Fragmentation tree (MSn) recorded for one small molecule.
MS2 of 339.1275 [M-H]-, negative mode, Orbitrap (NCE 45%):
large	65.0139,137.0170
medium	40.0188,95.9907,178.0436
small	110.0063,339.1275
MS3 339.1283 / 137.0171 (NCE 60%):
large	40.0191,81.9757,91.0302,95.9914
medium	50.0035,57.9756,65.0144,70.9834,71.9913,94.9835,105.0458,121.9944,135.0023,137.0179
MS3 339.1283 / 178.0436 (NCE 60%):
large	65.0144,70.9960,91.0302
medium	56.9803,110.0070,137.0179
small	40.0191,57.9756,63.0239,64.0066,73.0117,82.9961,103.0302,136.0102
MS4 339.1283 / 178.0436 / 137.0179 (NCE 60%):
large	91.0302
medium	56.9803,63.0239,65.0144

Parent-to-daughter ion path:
C18H19N4OS-, minus C10H11NO gives C8H8N3S-, minus C2H3N gives C6H5N2S-
What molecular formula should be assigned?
C18H20N4OS
Annotation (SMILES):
Cc1nc(C)c(-c2cc(C(=O)NCCCc3ccccc3)n[nH]2)s1
What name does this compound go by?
3-(2,4-dimethylthiazol-5-yl)-N-(3-phenylpropyl)-1H-pyrazole-5-carboxamide
